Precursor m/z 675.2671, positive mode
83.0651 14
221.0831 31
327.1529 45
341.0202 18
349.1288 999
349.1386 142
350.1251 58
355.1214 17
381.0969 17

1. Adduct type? [2M+Na]+
2. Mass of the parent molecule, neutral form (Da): 326.1379
3. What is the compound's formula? C17H18N4O3
4. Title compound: 2-(3,4-dimethoxyphenyl)-N-({[1,2,4]triazolo[4,3-a]pyridin-3-yl}methyl)acetamide
5. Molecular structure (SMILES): COc1ccc(CC(=O)NCc2nnc3ccccn23)cc1OC
6. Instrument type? Bruker timsTOF Pro 2
7. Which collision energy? 40 eV
8. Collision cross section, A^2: 243.2
